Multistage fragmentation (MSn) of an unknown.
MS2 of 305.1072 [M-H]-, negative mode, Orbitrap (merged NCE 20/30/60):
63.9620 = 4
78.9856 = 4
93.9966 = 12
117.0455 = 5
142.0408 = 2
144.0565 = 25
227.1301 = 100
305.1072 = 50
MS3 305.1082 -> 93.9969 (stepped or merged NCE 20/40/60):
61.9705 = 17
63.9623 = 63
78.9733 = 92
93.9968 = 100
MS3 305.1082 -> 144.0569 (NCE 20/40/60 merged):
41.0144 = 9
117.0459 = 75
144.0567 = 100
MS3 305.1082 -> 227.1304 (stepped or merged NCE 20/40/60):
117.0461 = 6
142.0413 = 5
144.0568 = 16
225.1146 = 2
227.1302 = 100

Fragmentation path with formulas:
C14H17N4O2S- -(C13H13N3)-> CH4NO2S-
C14H17N4O2S- -(C6H11NO2S)-> C8H6N3-
C14H17N4O2S- -(CH2O2S)-> C13H15N4-
Question: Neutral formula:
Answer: C14H18N4O2S
Question: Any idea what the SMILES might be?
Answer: CS(=O)(=O)N1CCC(CNc2ncnc3ccccc23)C1
